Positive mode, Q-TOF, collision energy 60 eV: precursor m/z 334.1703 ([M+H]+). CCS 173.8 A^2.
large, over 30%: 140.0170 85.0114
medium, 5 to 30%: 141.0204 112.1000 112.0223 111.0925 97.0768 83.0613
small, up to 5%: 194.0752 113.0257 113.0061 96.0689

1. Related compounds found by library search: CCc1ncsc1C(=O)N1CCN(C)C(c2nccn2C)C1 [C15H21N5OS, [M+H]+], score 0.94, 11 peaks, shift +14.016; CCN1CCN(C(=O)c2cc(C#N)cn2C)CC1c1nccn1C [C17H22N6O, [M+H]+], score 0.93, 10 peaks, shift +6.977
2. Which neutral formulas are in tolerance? C16H23N5OS (+2.1 ppm), C15H25ClFN3O2 (+3.3 ppm), C11H23F4N5S (+6.0 ppm), C18H24ClN3O (+6.7 ppm), C18H21F2N3O (-6.7 ppm); 33 CHNOPSFCl formulas within 10 ppm
3. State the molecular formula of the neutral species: C16H23N5OS
4. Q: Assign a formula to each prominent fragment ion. 140.0170 C6H6NOS+; 112.1000 C6H12N2+; 112.0223 C5H6NS+; 111.0925 C6H11N2+; 97.0768 C5H9N2+; 83.0613 C4H7N2+
5. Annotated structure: n1ccn(C)c1C1CN(C(=O)c2scnc2CC)CCN1CC
